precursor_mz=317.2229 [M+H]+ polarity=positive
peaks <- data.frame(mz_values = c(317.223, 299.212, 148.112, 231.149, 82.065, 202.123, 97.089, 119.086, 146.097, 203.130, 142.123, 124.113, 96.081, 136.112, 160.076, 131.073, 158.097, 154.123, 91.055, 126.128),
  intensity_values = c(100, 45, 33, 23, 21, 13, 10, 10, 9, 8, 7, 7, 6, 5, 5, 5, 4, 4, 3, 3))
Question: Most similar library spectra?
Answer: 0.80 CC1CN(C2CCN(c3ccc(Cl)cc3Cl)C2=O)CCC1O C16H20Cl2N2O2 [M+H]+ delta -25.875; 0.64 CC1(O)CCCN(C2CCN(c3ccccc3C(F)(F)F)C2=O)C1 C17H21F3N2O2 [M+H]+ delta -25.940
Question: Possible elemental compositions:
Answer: C19H28N2O2 (+1.7 ppm), C9H26F2N8O2 (+3.0 ppm), C17H27F3N2 (+9.5 ppm), C14H26F2N6 (-9.7 ppm); 12 CHNOPSFCl formulas within 10 ppm
Question: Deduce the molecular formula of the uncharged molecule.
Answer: C19H28N2O2
Question: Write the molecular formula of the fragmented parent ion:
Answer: C19H29N2O2+
Question: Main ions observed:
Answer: 299.212 C19H27N2O+; 231.149 C14H19N2O+; 202.123 C13H16NO+; 148.112 C10H14N+; 146.097 C10H12N+; 119.086 C9H11+; 97.089 C6H11N+; 82.065 C5H8N+
Question: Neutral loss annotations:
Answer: H2O (water) to 299.212
Question: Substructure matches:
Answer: lactam; alcohol; tertiary amine; benzene ring; piperidine
Question: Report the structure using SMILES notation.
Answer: Cc1cc(C)c(N2CCC(N3CCC(O)C(C)C3)C2=O)c(C)c1
Question: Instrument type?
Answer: Bruker timsTOF Pro 2
Question: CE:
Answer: 20/40/60 eV combined
Question: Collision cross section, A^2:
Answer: 181.2
